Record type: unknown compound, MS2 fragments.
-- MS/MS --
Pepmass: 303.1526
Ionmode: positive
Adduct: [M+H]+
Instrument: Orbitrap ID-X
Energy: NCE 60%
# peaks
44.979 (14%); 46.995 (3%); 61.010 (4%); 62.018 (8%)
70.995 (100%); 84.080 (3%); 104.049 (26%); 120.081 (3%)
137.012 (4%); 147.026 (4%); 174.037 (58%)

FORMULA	C17H22N2OS
SMILES	CN(Cc1csc(-c2ccccc2)n1)CC1CCCCO1
NAME	methyl[(oxan-2-yl)methyl][(2-phenyl-1,3-thiazol-4-yl)methyl]amine
